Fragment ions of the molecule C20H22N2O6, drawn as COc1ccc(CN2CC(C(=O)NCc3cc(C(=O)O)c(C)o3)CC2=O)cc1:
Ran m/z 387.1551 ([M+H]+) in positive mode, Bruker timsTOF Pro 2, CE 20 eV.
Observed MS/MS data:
**+++ > 30 %** 121.0656 / 139.0397 / 279.0982
**++ 5–30 %** 369.1452 / 141.0668 / 229.0870
**+ ≤ 5 %** 261.0878 / 387.1568
